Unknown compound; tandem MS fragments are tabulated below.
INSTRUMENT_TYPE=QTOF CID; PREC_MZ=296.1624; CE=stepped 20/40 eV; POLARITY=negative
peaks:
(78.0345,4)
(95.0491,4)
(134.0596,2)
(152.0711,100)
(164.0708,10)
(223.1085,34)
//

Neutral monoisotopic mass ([M-H]-): 296.1624 + 1.0073 = 297.1697 Da
Note: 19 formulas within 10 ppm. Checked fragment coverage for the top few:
C14H23N3O4 +2.8 ppm, 100%
C9H24ClN7O2 +5.6 ppm, 93%
C8H24N7O3P +6.2 ppm, 97%
On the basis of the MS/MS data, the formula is C14H23N3O4 (+2.8 ppm; 5 rings and double bonds).
Diagnostic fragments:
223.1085 C11H15N2O3-, loss of C3H7NO
164.0708 C9H10NO2-, loss of C5H12N2O2
152.0711 C8H10NO2-, loss of C6H12N2O2
95.0491 C6H7O-, loss of C8H15N3O3
78.0345 C5H4N-, loss of C9H18N2O4
The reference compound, C(=O)(C1CN(C(C)=O)C1)N1CCCC(O)(CC(=O)NC)C1, has the formula C14H23N3O4.
